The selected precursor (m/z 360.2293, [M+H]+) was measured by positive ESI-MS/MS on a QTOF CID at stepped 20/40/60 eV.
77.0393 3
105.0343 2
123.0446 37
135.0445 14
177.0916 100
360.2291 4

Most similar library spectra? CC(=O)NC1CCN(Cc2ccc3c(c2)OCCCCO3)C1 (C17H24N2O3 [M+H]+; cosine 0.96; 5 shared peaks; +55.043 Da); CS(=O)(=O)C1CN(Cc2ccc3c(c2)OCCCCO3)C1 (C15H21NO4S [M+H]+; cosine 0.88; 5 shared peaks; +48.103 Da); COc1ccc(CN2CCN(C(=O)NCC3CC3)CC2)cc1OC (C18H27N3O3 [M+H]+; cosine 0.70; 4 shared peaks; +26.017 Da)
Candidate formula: C20H29N3O3
Total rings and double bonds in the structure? 8
Any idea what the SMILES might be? CC(C)N1C(=O)NC2CN(Cc3ccc4c(c3)OCCCCO4)CCC21
